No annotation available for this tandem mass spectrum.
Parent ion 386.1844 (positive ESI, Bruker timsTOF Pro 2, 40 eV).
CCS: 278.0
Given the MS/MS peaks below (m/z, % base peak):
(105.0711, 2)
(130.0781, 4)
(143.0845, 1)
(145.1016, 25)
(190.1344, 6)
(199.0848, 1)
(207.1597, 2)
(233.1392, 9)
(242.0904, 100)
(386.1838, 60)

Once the [M+Na]+ adduct is accounted for, M = 386.1844 - 22.9892 = 363.1952 Da.
Elemental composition C22H25N3O2 (+1.4 ppm, RDBE 12), picked from 44 formulas within 10 ppm.
Top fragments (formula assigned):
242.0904 C11H13N3NaO2+, loss of C11H12
190.1344 C11H16N3+, loss of C11H9NaO2
145.1016 C11H13+, loss of C11H12N3NaO2
130.0781 C10H10+, loss of C12H15N3NaO2
Cleaved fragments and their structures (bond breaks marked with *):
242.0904 *NC(=O)c1cccc(C(=O)N2CCCC2)n1
145.1016 *C1CCCc2ccc(C)cc21
130.0781 *c1ccc2c(c1)C(*)CCC2
Candidate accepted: Cc1ccc2c(c1)C(NC(=O)c1cccc(C(=O)N3CCCC3)n1)CCC2, C22H25N3O2.
